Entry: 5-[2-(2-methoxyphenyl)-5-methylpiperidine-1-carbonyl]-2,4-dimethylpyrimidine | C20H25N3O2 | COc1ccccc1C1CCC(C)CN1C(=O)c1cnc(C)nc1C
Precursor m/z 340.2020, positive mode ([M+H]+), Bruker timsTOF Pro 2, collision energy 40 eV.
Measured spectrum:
204.1390|100,135.0558|93,137.0715|25,121.0653|23,147.0811|23,94.0292|17,174.0924|13,107.0609|13,96.0449|13,206.1545|11,91.0547|10,160.0786|6,162.0926|5,161.0607|4,80.0502|4
